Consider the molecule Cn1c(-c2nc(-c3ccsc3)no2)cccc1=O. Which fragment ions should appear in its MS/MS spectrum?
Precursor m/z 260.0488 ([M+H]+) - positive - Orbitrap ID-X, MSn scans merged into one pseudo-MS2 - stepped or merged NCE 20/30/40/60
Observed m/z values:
(65.0259 3) [C4H3N+]
(80.0493 19) [C5H6N+]
(81.0570 94) [C5H7N+]
(94.0284 3) [C5H4NO+]
(108.0442 100) [C6H6NO+]
(109.0519 31) [C6H7NO+]
(112.0390 6)
(123.0007 9) [C5H3N2S+]
(123.0264 4)
(136.0390 91)
(150.9957 4) [C6H3N2OS+]
(260.0488 82) [C12H10N3O2S+]
